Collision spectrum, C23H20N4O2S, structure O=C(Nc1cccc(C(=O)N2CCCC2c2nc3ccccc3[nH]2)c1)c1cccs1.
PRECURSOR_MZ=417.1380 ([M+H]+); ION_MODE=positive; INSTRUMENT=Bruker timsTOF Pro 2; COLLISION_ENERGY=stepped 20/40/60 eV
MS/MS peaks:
mass: 94.029; 110.990; 119.061; 156.069; 169.053; 169.076; 170.063; 171.092; 174.037; 184.022; 201.024; 202.032; 230.027; 232.025; 348.080; 417.139
RelativeIntensity: 2; 40; 5; 19; 9; 3; 7; 90; 4; 9; 4; 8; 78; 5; 4; 100
assignment: C5H4NO+; C5H3OS+; C7H7N2+; C10H8N2+; -; C11H9N2+; -; C11H11N2+; C10H8NS+; C11H6NS+; -; C11H8NOS+; C12H8NO2S+; -; -; C23H21N4O2S+
